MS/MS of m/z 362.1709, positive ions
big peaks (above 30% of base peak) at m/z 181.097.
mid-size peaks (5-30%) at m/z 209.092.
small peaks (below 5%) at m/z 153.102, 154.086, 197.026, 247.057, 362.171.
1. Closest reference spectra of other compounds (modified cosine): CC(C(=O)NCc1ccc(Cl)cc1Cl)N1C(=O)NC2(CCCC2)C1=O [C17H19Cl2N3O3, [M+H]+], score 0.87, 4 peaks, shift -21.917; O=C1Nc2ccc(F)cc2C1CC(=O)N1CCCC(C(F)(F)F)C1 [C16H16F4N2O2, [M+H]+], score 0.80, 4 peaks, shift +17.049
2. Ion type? [M+H]+
3. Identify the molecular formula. C18H23N3O5
4. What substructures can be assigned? amide; imide; methoxy; urea; benzene ring
5. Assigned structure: COc1ccc(NC(=O)C(C)N2C(=O)NC3(CCCC3)C2=O)cc1OC
6. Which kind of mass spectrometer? Orbitrap ID-X
7. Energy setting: 20% (normalized)
